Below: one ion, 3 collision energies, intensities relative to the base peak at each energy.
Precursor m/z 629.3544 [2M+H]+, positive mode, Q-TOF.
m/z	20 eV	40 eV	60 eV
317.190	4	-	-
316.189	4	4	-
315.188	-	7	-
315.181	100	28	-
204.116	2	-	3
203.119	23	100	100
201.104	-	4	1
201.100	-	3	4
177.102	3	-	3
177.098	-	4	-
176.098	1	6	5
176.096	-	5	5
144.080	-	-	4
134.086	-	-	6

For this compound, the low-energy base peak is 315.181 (C17H23N4O2+) and the high-energy base peak is 203.119 (C12H15N2O+).
Determine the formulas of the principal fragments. 315.181 C17H23N4O2+; 203.119 C12H15N2O+
Neutral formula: C17H22N4O2
Annotated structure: CC(=O)N1CCc2cc(NC(C)c3nc(C(C)C)no3)ccc21
